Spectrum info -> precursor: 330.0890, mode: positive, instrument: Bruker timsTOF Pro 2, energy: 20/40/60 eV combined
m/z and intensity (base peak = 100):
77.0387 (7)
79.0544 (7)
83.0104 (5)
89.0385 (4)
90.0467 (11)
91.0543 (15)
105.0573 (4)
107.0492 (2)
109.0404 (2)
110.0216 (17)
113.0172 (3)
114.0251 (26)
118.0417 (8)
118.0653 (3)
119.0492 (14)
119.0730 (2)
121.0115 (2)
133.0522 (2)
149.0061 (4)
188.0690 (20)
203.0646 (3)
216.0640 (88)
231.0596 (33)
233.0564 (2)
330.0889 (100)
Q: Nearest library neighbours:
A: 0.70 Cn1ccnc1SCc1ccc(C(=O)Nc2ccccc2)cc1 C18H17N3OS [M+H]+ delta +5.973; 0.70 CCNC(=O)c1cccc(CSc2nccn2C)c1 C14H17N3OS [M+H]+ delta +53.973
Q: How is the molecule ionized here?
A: [M+H]+
Q: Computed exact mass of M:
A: 329.0810
Q: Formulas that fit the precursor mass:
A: C8H14ClF2N7O3 (+0.8 ppm), C14H14F3N3OS (+2.3 ppm), C17H8FN7 (-2.4 ppm), C12H17ClN5O2P (+2.7 ppm), C11H15N5O5S (+7.1 ppm); 71 CHNOPSFCl formulas within 10 ppm
Q: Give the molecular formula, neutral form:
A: C14H14F3N3OS
Q: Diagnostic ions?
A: 91.0543 = benzyl/tropylium; 77.0387 = phenyl
Q: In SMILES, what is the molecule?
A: Cn1ccnc1SCc1cccc(C(=O)NCC(F)(F)F)c1
Q: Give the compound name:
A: 3-{[(1-methyl-1H-imidazol-2-yl)sulfanyl]methyl}-N-(2,2,2-trifluoroethyl)benzamide
